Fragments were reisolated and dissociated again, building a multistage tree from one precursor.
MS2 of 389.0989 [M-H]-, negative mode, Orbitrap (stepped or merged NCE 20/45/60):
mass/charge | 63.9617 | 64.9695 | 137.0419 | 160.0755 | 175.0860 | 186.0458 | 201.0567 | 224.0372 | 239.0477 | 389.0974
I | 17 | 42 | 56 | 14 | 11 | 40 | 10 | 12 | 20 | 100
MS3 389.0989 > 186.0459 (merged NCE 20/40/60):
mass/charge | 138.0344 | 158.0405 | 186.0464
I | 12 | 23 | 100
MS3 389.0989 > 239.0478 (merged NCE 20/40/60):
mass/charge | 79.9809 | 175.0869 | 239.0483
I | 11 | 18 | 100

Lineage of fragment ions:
C19H21N2O3S2- -(C12H11OS)-> C7H10N2O2S-
FORMULA: C19H22N2O3S2
SMILES: O=C1CCCN1c1ccc(S(=O)(=O)NCc2csc3c2CCCC3)cc1
